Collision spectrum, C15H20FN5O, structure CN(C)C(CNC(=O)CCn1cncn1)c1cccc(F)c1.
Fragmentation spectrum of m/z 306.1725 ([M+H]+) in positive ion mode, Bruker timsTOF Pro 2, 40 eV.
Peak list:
70.0403	4	C2H4N3+
86.0962	7
98.0969	100
118.0656	3	C8H8N+
138.0718	82	C8H9FN+
150.0720	2	C9H9FN+
192.0805	6
192.0853	6
Collision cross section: 168.8
